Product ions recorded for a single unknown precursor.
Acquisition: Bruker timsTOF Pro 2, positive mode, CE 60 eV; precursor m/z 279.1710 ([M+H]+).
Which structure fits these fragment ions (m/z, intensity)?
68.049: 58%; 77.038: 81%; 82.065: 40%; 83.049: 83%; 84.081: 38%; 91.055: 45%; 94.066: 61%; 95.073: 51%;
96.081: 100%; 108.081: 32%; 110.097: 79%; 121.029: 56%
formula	C15H22N2O3
smiles	COc1ccccc1OCCN1CC(C)C(C(N)=O)C1
